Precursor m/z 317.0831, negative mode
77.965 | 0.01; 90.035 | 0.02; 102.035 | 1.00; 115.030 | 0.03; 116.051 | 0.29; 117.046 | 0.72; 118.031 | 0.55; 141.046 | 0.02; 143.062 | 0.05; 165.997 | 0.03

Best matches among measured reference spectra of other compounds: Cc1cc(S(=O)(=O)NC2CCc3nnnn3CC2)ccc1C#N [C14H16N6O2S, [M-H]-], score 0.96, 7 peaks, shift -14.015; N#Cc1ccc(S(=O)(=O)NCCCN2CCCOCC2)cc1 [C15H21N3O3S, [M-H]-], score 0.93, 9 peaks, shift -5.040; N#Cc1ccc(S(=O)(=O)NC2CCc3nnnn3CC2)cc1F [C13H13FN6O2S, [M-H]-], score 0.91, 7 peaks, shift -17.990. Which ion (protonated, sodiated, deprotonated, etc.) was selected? [M-H]-. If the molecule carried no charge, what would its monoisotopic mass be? 318.0899. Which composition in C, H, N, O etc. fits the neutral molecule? C13H14N6O2S. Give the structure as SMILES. N#Cc1ccc(S(=O)(=O)NC2CCc3nnnn3CC2)cc1. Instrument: Bruker timsTOF Pro 2. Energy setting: 60 eV. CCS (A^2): 170.0.
